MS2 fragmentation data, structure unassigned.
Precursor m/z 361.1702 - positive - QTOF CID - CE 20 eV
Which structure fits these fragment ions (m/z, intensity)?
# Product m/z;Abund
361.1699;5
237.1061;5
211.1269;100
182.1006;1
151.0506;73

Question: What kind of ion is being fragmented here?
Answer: [M+H]+
Question: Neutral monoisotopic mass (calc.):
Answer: 360.1620
Question: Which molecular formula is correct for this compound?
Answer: C18H24N4O2S
Question: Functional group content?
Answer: methoxy; urea; pyridine; piperidine; thiazole
Question: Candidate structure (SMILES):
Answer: COc1ccc(NC(=O)N2CCCC(c3nc(C(C)C)cs3)C2)cn1
